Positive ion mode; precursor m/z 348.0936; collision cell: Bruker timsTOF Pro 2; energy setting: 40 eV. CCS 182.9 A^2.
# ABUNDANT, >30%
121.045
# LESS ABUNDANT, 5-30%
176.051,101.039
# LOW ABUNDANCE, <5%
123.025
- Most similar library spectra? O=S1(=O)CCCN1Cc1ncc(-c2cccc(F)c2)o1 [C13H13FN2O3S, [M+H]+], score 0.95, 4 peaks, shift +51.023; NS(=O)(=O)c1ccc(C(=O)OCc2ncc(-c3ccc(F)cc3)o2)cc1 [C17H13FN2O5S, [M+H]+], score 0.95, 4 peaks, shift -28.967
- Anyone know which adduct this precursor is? [M+H]+
- Candidate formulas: C12H15F2N5O3S (-0.1 ppm), C13H8F3N9 (+2.4 ppm), C15H14FN5O2S (+3.2 ppm), C15H17N5OS2 (-3.3 ppm); 84 CHNOPSFCl formulas within 10 ppm
- Formula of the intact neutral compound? C15H14FN5O2S
- For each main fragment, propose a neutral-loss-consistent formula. 176.051 C10H7FNO+
- Output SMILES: Cc1nnc(SCc2ncc(-c3cccc(F)c3)o2)n1CC(N)=O
